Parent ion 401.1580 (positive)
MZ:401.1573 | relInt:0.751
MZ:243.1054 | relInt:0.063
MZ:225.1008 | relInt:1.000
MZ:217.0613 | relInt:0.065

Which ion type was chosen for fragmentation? [M+Na]+
What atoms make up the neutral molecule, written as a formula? C21H22N4O3
MS2 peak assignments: 225.1008 C12H14N2NaO+
Rings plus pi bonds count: 13
Enter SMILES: COc1ccc(-c2nc(CNc3cc(C(=O)NC4CC4)ccc3C)no2)cc1
Instrument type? Bruker timsTOF Pro 2
Energy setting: 20 eV
Collision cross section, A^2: 205.8
